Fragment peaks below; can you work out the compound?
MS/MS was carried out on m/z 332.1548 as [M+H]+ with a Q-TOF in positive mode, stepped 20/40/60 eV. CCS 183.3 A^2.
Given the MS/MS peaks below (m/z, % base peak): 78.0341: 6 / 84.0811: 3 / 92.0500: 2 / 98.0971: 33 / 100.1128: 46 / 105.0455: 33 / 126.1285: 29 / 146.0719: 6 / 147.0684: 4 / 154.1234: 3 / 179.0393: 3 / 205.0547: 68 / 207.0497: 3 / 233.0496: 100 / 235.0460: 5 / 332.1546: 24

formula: C16H21N5OS
smiles: CC1CCN(C(=O)C(C)Sc2n[nH]c(-c3ccccn3)n2)CC1
name: 1-(4-methylpiperidin-1-yl)-2-{[5-(pyridin-2-yl)-1H-1,2,4-triazol-3-yl]sulfanyl}propan-1-one
